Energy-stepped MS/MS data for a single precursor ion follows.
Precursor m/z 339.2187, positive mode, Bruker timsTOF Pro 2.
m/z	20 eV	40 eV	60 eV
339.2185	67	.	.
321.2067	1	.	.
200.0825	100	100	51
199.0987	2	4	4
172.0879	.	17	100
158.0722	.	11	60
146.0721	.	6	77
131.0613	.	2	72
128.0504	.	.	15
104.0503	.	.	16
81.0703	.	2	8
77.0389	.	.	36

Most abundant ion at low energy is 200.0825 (C11H10N3O+); at high energy it is 172.0879 (C10H10N3+).
ADDUCT: [M+H]+
FRAGMENTS: 200.0825 C11H10N3O+; 172.0879 C10H10N3+; 158.0722 C9H8N3+; 146.0721 C8H8N3+; 104.0503 C7H6N+; 77.0389 C6H5+
FORMULA: C20H26N4O
SMILES: O=C(CCc1nncn1-c1ccccc1)NC1CC1C1CCCCC1
